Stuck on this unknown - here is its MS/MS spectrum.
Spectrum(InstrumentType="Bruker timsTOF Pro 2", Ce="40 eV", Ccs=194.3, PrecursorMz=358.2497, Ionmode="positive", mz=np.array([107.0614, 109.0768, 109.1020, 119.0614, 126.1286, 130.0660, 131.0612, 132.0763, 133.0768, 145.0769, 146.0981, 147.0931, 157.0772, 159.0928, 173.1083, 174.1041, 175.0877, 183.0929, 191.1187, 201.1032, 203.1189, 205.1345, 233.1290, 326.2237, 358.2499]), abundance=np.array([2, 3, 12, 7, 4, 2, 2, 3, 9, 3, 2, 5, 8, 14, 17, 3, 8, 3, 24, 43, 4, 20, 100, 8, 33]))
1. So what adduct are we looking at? [M+H]+
2. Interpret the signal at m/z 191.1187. C11H15N2O+
3. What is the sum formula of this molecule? C21H31N3O2
4. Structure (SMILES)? COCCn1nccc1C12CCC(C1)C2C(=O)NCC12CCC(CC1)C2
